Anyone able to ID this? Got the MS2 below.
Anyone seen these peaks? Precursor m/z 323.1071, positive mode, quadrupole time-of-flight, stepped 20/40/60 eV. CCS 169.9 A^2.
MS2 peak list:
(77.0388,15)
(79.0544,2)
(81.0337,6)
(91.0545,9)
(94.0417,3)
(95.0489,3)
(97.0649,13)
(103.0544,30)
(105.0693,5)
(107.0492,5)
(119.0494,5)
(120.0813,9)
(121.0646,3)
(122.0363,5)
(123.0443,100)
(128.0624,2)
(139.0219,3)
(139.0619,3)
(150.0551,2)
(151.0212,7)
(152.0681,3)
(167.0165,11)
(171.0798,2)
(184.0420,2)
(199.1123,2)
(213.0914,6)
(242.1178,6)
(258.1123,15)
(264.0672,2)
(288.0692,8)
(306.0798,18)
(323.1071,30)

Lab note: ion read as [M+H]+, so M = 323.1071 - 1.0073 = 322.0998 Da.
A 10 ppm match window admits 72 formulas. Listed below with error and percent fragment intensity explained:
C12H19FN2O5S -0.1 ppm, 91%
C14H16FN4O2P +1.0 ppm, 95%
C15H18N2O4S +3.4 ppm, 96%
m/z 139.0219 unexplained by C14H16FN4O2P; explained by C15H18N2O4S as C7H7OS+.
Given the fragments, C15H18N2O4S is the most plausible formula (+3.4 ppm; RDBE 8).
Diagnostic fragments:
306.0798 C15H16NO4S+, loss of ammonia (H3N)
288.0692 C15H14NO3S+, loss of H5NO
167.0165 C8H7O2S+, loss of C7H12N2O2
123.0443 C7H7O2+, loss of C8H12N2O2S
120.0813 C8H10N+, loss of C7H9NO4S
103.0544 C8H7+, loss of C7H12N2O4S
97.0649 C6H9O+, loss of C9H10N2O3S
91.0545 C7H7+, loss of C8H12N2O4S; benzyl/tropylium
77.0388 C6H5+, loss of C9H14N2O4S; phenyl
Our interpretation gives 2,5-dimethyl-N-[2-(4-sulfamoylphenyl)ethyl]furan-3-carboxamide (C15H18N2O4S): Cc1cc(C(=O)NCCc2ccc(S(N)(=O)=O)cc2)c(C)o1
